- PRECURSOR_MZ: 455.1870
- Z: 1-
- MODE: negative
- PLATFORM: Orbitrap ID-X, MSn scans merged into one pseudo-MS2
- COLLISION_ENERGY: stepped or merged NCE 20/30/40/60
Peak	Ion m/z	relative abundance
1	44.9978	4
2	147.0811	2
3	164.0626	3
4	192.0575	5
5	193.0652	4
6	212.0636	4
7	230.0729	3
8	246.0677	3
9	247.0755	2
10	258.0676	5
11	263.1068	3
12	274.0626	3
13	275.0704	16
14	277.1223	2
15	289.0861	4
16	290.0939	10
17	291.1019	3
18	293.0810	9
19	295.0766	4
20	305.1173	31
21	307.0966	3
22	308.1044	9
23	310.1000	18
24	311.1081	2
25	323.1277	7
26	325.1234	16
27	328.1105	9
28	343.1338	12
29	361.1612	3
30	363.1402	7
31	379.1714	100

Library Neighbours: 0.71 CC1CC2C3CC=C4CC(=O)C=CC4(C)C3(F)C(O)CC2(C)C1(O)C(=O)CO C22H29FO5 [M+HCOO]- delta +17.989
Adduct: [M+HCOO]-
Formula: C22H28F2O5
Precursor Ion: C23H29F2O7-
Rdbe: 8
Class: Hydroxysteroids
Smiles: CC1CC2C3CC(F)C4=CC(=O)C=CC4(C)C3(F)C(O)CC2(C)C1(O)C(=O)CO
